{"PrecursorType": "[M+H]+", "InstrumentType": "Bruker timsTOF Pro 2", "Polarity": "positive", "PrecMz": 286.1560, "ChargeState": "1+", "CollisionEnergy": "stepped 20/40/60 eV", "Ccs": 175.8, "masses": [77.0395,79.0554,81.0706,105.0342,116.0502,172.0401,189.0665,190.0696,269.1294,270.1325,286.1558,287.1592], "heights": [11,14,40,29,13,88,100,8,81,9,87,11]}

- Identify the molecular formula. C16H19N3O2
- Can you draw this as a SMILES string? NC1CCC(NC(=O)c2cc(-c3ccccc3)on2)CC1
